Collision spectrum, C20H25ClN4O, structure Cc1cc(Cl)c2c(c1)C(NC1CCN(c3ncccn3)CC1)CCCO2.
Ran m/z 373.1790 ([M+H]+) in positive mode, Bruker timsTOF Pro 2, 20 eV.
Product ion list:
mz,intensity,formula
195.0580,100,C11H12ClO+
179.1299,22,C9H15N4+
162.1035,10,
373.1811,7,C20H26ClN4O+
160.0889,4,
159.0816,3,C11H11O+
